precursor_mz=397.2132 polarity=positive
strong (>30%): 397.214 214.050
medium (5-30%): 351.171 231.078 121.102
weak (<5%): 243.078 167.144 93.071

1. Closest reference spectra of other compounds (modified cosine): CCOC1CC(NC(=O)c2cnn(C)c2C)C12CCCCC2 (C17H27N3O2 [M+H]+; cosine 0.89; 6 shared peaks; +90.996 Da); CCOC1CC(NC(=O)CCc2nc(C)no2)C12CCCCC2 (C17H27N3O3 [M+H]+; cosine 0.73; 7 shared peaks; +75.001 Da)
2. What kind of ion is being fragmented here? [M+H]+
3. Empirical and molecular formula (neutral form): C23H28N2O4
4. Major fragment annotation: 351.171 C21H23N2O3+, 231.078 C12H11N2O3+, 214.050 C12H8NO3+, 167.144 C11H19O+, 121.102 C9H13+
5. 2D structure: CCOC1CC(NC(=O)c2cccc(NC(=O)c3ccco3)c2)C12CCCCC2
6. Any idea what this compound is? N-[3-({3-ethoxyspiro[3.5]nonan-1-yl}carbamoyl)phenyl]furan-2-carboxamide
7. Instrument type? Bruker timsTOF Pro 2
8. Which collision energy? 20 eV
9. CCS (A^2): 204.1
